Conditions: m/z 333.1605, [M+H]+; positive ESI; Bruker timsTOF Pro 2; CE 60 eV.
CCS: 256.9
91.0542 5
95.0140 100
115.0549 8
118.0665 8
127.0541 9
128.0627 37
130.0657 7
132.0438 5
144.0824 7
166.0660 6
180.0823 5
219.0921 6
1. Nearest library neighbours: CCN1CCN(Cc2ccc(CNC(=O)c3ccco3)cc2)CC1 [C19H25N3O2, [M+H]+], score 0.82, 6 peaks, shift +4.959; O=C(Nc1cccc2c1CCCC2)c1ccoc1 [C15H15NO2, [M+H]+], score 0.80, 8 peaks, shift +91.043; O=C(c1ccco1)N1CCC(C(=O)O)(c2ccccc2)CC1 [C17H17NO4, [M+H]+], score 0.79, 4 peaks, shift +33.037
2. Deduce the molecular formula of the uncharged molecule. C21H20N2O2
3. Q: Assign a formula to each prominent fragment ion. 166.0660 C12H8N+, 144.0824 C10H10N+, 130.0657 C9H8N+, 128.0627 C10H8+, 127.0541 C10H7+, 118.0665 C8H8N+, 115.0549 C9H7+, 95.0140 C5H3O2+
4. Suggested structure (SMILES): c1cccc2c1NC(C)CC2N(C(=O)c1ccco1)c1ccccc1
